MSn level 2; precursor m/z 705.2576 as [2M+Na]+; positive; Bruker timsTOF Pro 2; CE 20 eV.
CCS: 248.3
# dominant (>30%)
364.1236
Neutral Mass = 341.1340
Formula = C19H17F2N3O
